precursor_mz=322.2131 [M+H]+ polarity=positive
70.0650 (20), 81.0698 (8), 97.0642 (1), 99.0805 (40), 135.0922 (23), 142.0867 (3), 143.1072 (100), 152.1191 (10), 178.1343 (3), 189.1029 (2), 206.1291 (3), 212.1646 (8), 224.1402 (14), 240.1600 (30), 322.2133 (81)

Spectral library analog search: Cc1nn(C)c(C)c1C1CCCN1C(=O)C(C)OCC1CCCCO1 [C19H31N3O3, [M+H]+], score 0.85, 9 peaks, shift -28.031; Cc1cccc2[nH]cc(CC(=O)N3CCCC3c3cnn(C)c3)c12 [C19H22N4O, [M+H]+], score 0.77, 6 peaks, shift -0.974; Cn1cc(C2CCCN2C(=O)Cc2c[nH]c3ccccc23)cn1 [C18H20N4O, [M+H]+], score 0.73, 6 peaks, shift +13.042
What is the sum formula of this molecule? C17H27N3O3
SMILES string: C(C)(OCC1CCCCO1)C(=O)N1CCCC1c1cnn(C)c1
MS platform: Bruker timsTOF Pro 2
Energy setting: 20 eV
CCS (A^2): 178.3
